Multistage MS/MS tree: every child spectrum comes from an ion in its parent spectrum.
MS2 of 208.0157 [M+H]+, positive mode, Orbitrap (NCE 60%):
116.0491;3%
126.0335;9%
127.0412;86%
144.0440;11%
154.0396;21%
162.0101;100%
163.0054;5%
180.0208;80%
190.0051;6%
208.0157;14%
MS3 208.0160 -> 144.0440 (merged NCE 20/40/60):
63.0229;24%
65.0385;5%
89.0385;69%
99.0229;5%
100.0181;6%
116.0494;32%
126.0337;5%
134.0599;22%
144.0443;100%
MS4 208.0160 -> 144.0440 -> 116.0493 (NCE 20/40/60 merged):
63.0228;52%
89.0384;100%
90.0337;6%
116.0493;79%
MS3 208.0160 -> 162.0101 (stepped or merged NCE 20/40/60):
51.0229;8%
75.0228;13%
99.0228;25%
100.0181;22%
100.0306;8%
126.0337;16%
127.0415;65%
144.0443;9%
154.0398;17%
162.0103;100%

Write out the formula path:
C10H7ClNO2+ -(CHClO)-> C9H6NO+ -(CO)-> C8H6N+
C10H7ClNO2+ -(CH2O2)-> C9H5ClN+
{"formula": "C10H6ClNO2", "smiles": "C(=O)(O)c1cc(Cl)cc2cccnc12"}
